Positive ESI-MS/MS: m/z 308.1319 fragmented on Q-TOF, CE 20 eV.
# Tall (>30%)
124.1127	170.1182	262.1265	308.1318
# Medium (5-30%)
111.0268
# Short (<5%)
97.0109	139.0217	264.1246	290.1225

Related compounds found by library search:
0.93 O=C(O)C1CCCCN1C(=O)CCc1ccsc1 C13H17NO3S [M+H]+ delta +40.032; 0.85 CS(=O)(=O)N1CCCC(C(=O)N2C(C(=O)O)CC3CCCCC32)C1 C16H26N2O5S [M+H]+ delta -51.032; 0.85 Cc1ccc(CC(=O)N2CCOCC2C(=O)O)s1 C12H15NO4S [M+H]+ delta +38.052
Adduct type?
[M+H]+
Assigned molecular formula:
C16H21NO3S
Precursor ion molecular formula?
C16H22NO3S+
Can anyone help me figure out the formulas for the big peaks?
262.1265 C15H20NOS+; 170.1182 C9H16NO2+; 124.1127 C8H14N+
What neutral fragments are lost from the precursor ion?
CH2O2 (formic acid (or H2O + CO)) to 262.1265
Molecular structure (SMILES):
O=C(O)C1CC2CCCCC2N1C(=O)CCc1ccsc1
